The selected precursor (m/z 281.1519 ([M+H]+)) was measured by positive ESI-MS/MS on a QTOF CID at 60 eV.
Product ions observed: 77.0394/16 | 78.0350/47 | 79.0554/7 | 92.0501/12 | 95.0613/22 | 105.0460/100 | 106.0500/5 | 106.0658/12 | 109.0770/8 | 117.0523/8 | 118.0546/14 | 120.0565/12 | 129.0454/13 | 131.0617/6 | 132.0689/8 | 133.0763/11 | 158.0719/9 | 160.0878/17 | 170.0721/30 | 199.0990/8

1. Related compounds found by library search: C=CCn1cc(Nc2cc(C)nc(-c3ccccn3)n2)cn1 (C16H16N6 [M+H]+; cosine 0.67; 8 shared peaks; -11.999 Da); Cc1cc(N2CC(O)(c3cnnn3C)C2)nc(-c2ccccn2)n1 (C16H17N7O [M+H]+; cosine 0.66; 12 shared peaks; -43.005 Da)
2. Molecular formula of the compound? C15H16N6
3. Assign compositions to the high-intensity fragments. 170.0721 C10H8N3+, 158.0719 C9H8N3+, 95.0613 C5H7N2+, 78.0350 C5H4N+
4. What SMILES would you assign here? Cc1cc(Nc2cnn(C)c2C)nc(-c2ccccn2)n1
